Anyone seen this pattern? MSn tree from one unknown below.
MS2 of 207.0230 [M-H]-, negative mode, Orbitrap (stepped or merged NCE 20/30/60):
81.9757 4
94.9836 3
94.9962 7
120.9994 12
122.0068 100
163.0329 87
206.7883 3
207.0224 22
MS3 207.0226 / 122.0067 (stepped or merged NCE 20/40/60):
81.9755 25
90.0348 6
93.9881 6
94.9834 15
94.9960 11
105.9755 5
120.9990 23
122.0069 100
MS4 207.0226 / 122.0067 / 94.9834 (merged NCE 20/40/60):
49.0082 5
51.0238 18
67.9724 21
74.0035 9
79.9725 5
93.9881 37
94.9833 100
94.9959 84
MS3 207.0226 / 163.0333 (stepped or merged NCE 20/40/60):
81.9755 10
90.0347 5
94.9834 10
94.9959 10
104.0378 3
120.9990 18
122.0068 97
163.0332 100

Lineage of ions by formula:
C9H7N2O2S-, minus CO2 gives C8H7N2S-
- Identify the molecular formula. C9H8N2O2S
- Which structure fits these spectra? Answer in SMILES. Cc1nc(-c2c[nH]c(C(=O)O)c2)cs1
